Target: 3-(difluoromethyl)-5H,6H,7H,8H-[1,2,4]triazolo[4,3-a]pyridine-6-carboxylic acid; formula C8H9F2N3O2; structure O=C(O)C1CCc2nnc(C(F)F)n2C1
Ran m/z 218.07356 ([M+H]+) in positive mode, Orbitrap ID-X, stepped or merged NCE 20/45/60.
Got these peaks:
(218.07338, 100) = C8H10F2N3O2+, (170.07236, 11) = C7H9FN3O+, (152.06167, 10) = C7H7FN3+, (80.04924, 8), (172.06807, 6) = C7H8F2N3+, (96.04419, 5), (53.03845, 4) = C4H5+, (200.06291, 4) = C8H8F2N3O+
(93.04452, 4) = C5H5N2+, (133.04443, 3) = C4H5F2N3+, (73.01943, 3), (66.04620, 3), (97.04462, 2), (95.04897, 2), (174.08365, 2) = C7H10F2N3+, (150.04716, 2)
